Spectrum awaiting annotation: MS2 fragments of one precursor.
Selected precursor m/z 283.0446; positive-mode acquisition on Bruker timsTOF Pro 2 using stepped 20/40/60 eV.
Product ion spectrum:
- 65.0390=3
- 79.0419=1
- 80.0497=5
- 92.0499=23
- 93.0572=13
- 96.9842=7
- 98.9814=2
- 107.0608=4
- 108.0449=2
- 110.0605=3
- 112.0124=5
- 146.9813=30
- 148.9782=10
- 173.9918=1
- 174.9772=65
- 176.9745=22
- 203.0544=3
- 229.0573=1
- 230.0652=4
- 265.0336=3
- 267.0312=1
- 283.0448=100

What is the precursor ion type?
[M+H]+
Empirical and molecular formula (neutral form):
C13H9ClF2N2O
Translate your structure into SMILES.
O=C(NCc1cccnc1)c1cc(F)c(F)cc1Cl
